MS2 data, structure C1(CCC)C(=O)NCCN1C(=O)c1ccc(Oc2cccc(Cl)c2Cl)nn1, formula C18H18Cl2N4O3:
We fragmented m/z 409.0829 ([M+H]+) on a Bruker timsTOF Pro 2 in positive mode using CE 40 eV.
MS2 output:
[159.972, 2],[160.956, 7] [C6H3Cl2O+],[182.977, 4],[238.972, 9],
[265.990, 27] [C11H6Cl2N3O+],[266.975, 29],[284.984, 2],[309.031, 3] [C13H11Cl2N4O+],
[310.015, 100] [C13H10Cl2N3O2+],[338.047, 7] [C15H14Cl2N3O2+]
Ion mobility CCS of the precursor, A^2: 195.2
